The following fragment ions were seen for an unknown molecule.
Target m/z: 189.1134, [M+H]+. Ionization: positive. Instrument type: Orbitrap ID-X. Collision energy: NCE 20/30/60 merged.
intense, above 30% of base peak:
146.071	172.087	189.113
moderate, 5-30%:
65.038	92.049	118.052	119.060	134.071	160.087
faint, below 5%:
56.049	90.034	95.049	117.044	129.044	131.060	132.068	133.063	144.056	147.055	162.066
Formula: C10H12N4
Smiles: C1C(N)CN1c1nc2ccccc2[nH]1
